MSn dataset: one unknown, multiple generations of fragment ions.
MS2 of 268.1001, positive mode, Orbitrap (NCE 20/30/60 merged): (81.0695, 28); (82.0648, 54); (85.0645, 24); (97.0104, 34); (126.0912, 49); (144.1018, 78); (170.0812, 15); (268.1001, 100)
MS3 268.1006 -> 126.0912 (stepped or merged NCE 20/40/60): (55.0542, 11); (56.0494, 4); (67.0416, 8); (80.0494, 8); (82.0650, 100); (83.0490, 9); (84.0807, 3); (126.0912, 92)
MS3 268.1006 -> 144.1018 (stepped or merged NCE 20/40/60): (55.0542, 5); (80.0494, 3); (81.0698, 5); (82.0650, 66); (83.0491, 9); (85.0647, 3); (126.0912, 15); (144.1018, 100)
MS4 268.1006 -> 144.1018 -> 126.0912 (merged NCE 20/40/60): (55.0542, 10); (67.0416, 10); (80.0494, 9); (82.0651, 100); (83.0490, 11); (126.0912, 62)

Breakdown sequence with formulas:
C13H18NO3S+ -(C6H6O2S)-> C7H12NO+
C13H18NO3S+ -(C6H4OS)-> C7H14NO2+ -(H2O)-> C7H12NO+
Which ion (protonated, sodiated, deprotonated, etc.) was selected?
[M+H]+
Neutral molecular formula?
C13H17NO3S
Can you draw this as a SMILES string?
O=C(O)CC1CCN(C(=O)Cc2cccs2)CC1
